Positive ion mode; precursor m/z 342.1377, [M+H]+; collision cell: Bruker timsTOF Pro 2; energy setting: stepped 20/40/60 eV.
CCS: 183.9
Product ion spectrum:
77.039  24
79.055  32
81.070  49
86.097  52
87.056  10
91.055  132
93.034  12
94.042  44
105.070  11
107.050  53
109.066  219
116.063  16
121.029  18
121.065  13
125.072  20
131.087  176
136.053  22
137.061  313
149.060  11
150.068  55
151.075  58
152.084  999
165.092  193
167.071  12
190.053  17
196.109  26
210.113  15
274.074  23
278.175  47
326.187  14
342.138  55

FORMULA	C16H23NO5S
GROUPS	amide, methoxy, benzene ring
SMILES	COc1cc(C)c(S(=O)(=O)CC(=O)NC2CCCC2)cc1OC
NAME	N-cyclopentyl-2-(4,5-dimethoxy-2-methylbenzenesulfonyl)acetamide
